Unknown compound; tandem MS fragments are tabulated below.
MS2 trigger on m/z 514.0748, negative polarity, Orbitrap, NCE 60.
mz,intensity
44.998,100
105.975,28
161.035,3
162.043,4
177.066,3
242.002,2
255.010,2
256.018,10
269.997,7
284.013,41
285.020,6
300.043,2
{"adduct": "[M+HCOO]-", "formula": "C22H19N3O5S2", "smiles": "COc1cc2ncn(-c3cc(OCc4ccccc4S(C)(=O)=O)c(C#N)s3)c2cc1OC"}
